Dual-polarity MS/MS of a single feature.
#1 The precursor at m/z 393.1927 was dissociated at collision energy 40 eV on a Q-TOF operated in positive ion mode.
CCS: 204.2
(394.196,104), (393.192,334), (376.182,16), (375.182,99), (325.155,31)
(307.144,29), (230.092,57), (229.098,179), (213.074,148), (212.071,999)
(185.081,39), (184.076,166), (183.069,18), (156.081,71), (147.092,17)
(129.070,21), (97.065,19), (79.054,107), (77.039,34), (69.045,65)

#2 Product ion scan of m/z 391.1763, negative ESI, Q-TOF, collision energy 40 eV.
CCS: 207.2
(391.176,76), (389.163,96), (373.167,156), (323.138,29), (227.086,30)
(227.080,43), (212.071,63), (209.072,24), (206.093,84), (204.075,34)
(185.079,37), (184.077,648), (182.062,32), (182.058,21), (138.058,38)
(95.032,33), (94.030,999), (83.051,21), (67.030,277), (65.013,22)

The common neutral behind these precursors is 392.1854 from 393.1927 as [M+H]+; 392.1836 from 391.1763 as [M-H]-.
1. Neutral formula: C22H24N4O3
2. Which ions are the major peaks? from the [M+H]+ precursor, 375.182 C22H23N4O2+; 229.098 C13H13N2O2+; 212.071 C13H10NO2+; 184.076 C12H10NO+; 79.054 C6H7+
3. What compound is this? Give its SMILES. C(C1CC(O)C(NC(=O)c2ccc(C)c(Oc3ccncc3)c2)C1)n1cccn1
